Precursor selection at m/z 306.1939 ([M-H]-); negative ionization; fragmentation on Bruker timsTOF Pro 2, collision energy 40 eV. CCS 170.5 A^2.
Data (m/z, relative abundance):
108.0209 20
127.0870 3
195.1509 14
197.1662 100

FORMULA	C15H25N5O2
SMILES	CC(C)C(C)NC(=O)C1CCN(C(=O)Nc2cn[nH]c2)CC1
NAME	N4-(3-methylbutan-2-yl)-N1-(1H-pyrazol-4-yl)piperidine-1,4-dicarboxamide
